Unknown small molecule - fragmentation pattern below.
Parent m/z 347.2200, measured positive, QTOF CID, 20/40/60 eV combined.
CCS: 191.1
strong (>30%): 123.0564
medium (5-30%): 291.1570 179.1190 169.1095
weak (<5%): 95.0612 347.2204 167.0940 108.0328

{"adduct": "[M+H]+", "precursor_ion": "C17H27N6O2+", "fragments": "291.1570 C13H19N6O2+; 179.1190 C10H15N2O+; 169.1095 C7H13N4O+; 123.0564 C6H7N2O+; 95.0612 C5H7N2+", "formula": "C17H26N6O2", "groups": "amide, piperidine, pyrazole", "name": "5-[1-(1-tert-butyl-5-ethyl-1H-pyrazole-4-carbonyl)piperidin-4-yl]-2,3-dihydro-1H-1,2,4-triazol-3-one", "smiles": "CCc1c(C(=O)N2CCC(c3nc(=O)[nH][nH]3)CC2)cnn1C(C)(C)C"}
